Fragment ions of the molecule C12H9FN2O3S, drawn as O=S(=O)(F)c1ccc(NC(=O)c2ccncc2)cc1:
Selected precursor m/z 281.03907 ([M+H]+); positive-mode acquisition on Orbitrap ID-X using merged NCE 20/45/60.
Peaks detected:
peaks <- data.frame(m_z = c(78.03344, 79.04126, 80.04908, 96.04401, 106.02843, 111.03115, 281.03935),
  height = c(0.02, 0.66, 0.08, 0.07, 0.03, 0.04, 1.00),
  ion = c("C5H4N+", "C5H5N+", "C5H6N+", NA, "C6H4NO+", NA, "C12H10FN2O3S+"))
